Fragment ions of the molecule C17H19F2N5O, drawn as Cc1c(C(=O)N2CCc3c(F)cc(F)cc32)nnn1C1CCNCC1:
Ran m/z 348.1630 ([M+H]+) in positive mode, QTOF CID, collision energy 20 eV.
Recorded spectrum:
strong (>30%): 84.082 237.085 348.164
medium (5-30%): 82.066 136.077 165.103 209.089 249.121 263.137 271.124 292.163 320.158
